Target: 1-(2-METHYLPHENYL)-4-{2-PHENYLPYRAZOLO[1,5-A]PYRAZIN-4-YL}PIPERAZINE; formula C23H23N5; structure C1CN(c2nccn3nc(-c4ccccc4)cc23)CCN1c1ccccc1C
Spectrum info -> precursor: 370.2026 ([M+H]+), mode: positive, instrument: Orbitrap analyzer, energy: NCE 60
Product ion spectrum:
(237.1135,100.0), (263.1291,33.1), (134.0711,29.5), (118.0649,8.2), (134.0963,6.5), (119.0728,5.7), (107.0602,4.6), (182.0713,4.0)
